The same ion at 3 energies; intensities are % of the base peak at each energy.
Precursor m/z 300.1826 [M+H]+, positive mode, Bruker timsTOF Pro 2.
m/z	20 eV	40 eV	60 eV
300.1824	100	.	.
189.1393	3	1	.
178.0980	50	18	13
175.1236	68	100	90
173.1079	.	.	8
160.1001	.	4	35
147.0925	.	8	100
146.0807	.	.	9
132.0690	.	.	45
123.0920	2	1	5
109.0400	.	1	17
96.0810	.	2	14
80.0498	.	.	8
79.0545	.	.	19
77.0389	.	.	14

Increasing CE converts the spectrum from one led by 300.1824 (C16H22N5O+) to one led by 147.0925 (C9H11N2+).
1. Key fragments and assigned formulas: 178.0980 C9H12N3O+, 175.1236 C11H15N2+, 160.1001 C10H12N2+, 147.0925 C9H11N2+, 132.0690 C8H8N2+, 109.0400 C5H5N2O+
2. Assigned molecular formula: C16H21N5O
3. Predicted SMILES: C1CCCc2nc(C3CCCN3c3nccc(OC)n3)[nH]c21
